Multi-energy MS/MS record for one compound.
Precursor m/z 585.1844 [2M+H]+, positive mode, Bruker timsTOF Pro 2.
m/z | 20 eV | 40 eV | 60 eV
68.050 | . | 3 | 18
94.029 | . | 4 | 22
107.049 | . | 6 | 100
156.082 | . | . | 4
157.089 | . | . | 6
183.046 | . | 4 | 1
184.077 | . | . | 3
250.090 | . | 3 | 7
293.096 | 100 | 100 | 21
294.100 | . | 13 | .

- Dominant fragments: 94.029 C5H4NO+; 68.050 C4H6N+
- Based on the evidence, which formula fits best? C14H16N2O3S
- Write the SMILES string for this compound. c1(C(=O)NCc2ccc(S(=O)(=O)CC)cc2)ccc[nH]1
